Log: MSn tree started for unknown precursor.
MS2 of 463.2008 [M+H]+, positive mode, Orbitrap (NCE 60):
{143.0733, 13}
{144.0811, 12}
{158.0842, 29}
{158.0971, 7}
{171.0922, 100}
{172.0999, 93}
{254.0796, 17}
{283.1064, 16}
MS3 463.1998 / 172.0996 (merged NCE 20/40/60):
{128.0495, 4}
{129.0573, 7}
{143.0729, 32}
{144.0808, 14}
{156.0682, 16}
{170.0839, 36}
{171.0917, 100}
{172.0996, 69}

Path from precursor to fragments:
C25H27F4N2O2+, minus C14H15F4O2 gives C11H12N2+
Question: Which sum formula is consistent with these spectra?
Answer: C25H26F4N2O2
Question: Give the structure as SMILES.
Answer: Cc1ccc2c(NCC(O)(CC(C)(C)c3cc(F)cc4c3OCC4)C(F)(F)F)cccc2n1
Question: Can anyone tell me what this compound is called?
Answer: Mapracorat
